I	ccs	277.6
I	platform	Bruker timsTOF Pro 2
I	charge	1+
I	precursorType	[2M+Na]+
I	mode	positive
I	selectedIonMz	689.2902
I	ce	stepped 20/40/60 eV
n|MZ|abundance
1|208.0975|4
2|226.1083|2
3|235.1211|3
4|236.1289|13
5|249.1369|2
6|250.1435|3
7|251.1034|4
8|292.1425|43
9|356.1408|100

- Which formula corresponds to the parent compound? C17H23N3O2S
- Top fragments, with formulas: 292.1425 C16H19N3NaO+
- Calc. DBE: 8
- List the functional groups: amide, benzene ring, pyrazole
- Connectivity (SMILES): C(=O)(NCC(C)S(C)=O)c1cc(C)n(-c2cc(C)cc(C)c2)n1
